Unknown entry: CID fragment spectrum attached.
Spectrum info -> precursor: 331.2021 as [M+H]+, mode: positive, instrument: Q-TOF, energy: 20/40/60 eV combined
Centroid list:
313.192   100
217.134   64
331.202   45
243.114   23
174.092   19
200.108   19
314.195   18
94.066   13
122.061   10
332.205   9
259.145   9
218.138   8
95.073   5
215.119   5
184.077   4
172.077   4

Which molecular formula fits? C19H26N2O3
Write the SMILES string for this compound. Cc1cccc2nc(C3CCN(C(=O)CC(O)C(C)C)CC3)oc12
